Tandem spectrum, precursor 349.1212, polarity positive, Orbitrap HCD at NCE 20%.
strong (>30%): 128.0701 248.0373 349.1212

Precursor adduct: [M+H]+
Deduce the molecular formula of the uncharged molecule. C17H20N2O4S
Which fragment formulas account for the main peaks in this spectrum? 248.0373 C12H10NO3S+, 128.0701 C6H10NO2+
Proposed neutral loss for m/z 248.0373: C5H11NO
What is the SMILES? Cc1ccc(S(=O)(=O)n2ccc(C(=O)N3CCC(CO)C3)c2)cc1
